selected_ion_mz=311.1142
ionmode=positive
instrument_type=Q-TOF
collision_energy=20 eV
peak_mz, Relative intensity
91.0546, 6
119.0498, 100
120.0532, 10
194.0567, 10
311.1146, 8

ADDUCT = [M+H]+
NEUTRAL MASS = 310.1066
FORMULA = C16H14N4O3
RDBE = 12
GROUPS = amide, nitrile, benzene ring, pyrimidine
SMILES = Cc1ccccc1C(=O)N1CC(n2cc(C#N)c(=O)[nH]c2=O)C1
